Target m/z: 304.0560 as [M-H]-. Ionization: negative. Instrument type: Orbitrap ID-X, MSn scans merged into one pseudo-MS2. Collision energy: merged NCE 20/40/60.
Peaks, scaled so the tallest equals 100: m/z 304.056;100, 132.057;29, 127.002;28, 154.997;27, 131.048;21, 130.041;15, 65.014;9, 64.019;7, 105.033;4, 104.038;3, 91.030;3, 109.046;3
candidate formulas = C14H12FN3O2S (-0.5 ppm), C9H12F5N3OS (+3.8 ppm), C10H21Cl2NO3S (+4.4 ppm), C13H11N3O6 (-4.9 ppm); 28 CHNOPSFCl formulas within 5 ppm
formula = C14H12FN3O2S
smiles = c1cc(F)cc(C)c1S(=O)(=O)Nc1ccn2nccc2c1
